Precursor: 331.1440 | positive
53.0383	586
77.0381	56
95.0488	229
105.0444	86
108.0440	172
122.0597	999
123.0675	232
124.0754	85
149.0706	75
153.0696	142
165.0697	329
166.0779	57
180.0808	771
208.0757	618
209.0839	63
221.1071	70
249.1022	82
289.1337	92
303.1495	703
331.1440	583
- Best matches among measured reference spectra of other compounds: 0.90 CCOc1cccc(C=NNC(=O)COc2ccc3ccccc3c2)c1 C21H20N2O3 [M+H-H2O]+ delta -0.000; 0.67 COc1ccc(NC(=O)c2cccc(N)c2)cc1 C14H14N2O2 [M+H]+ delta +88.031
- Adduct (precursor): [M+H-H2O]+
- Calc. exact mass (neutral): 348.1474
- Molecular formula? C21H20N2O3
- Fragment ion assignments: 303.1495 C20H19N2O+; 208.0757 C14H10NO+; 180.0808 C13H10N+; 122.0597 C7H8NO+; 53.0383 C4H5+
- Inferred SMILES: CC(=NNC(=O)C(O)(c1ccccc1)c1ccccc1)c1ccc(C)o1
- Instrument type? Orbitrap ID-X
- Which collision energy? NCE 20/30/60 merged
